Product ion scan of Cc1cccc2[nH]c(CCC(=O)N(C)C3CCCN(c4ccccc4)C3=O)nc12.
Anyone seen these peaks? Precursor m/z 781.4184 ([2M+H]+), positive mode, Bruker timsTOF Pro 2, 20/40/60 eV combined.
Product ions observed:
[391.212, 100] [187.088, 17] [205.134, 15] [146.097, 4] [146.093, 4]
